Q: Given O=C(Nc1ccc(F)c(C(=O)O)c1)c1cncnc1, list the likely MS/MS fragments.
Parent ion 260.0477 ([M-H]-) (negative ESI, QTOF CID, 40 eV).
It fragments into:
136.019=95
122.037=90
116.016=74
79.030=1000 [C4H3N2-]
